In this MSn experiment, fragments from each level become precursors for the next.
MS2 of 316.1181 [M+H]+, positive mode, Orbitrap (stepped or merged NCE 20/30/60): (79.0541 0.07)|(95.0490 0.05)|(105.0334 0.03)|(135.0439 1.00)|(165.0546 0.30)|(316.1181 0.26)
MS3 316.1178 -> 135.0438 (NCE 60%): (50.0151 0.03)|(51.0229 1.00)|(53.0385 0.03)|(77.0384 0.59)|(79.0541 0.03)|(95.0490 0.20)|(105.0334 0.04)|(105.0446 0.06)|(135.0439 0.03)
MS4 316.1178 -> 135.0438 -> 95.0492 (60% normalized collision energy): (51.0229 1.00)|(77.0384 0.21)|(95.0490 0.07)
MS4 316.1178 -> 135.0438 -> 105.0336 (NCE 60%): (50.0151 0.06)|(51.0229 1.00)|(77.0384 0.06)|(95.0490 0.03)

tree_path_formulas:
C17H18NO5+ -(C9H11NO3)-> C8H7O2+ -(C2O)-> C6H7O+
C17H18NO5+ -(C9H11NO3)-> C8H7O2+ -(CH2O)-> C7H5O+
{"formula": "C17H17NO5", "smiles": "COc1cccc(OC)c1C(=O)NCc1ccc2c(c1)OCO2"}
